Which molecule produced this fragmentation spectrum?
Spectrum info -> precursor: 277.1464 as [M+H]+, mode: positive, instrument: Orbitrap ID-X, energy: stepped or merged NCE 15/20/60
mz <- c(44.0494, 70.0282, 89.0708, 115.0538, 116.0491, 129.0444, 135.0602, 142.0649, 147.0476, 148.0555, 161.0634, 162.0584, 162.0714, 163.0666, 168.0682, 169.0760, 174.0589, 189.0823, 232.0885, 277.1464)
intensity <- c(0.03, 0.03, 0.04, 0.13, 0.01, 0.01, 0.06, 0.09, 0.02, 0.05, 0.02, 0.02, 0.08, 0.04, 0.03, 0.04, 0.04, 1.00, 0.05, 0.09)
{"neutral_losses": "C2H7N (dimethylamine or ethylamine) to 232.0885", "formula": "C14H17FN4O", "groups": "urea, benzene ring, pyrazole, aryl fluoride", "smiles": "CCNC(=O)NC(C)c1ccc(-n2cccn2)c(F)c1"}
